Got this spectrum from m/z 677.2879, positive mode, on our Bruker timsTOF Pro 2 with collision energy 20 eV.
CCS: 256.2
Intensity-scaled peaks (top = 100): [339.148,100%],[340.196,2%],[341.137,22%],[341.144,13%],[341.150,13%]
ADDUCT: [2M+H]+
FORMULA: C17H23ClN2O3
FRAGMENTS: 339.148 C17H24ClN2O3+
